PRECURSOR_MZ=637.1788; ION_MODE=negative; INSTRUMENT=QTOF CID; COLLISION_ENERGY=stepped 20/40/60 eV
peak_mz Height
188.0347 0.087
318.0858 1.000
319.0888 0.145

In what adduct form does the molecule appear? [2M-H]-
If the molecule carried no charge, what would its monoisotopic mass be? 319.0932
MolecularFormula: C16H12F3N3O
Fragment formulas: 318.0858 C16H11F3N3O-
